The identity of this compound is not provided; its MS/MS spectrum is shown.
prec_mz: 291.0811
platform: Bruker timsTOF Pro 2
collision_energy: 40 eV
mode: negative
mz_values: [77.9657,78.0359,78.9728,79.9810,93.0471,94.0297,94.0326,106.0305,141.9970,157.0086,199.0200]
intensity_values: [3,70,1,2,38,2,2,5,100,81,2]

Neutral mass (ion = [M-H]-): 291.0811 + 1.0073 = 292.0884 Da.
formula_candidates=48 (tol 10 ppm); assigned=C14H16N2O3S; error=+0.7 ppm; rdbe=8
Product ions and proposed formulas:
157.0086 C5H5N2O2S-, loss of C9H10O
141.9970 C5H4NO2S-, loss of C9H11NO
78.0359 C5H4N-, loss of C9H11NO3S
These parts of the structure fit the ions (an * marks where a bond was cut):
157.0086 *NS(=O)(=O)c1cccnc1
141.9970 *S(=O)(=O)c1cccnc1
78.0359 *c1cccnc1
Annotation: O=S(=O)(NC(CO)Cc1ccccc1)c1cccnc1, C14H16N2O3S
Exact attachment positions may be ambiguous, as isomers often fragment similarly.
